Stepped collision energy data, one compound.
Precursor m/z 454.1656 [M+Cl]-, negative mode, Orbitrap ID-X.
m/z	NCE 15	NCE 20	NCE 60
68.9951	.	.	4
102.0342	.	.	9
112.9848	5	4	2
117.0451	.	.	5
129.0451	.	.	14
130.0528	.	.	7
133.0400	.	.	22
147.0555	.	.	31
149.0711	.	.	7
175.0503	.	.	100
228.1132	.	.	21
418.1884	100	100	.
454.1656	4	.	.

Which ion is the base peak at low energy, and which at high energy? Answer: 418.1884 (C23H24N5O3-) and 175.0503 (C9H7N2O2-), respectively.
Empirical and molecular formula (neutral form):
C23H25N5O3
Structure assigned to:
N-(4-ACETAMIDOPHENYL)-2-[3-(PIPERIDINE-1-CARBONYL)-1H-INDAZOL-1-YL]ACETAMIDE
Elucidated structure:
CC(=O)Nc1ccc(NC(=O)Cn2nc(C(=O)N3CCCCC3)c3ccccc32)cc1
